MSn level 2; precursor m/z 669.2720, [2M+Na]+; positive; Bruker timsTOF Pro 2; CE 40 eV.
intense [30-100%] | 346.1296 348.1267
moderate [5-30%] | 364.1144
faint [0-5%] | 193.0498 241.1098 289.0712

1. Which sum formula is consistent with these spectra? C16H22ClN3O2
2. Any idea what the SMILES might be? CC(C)N(Cc1cccc(Cl)c1)C(=O)CNC(=O)NC1CC1
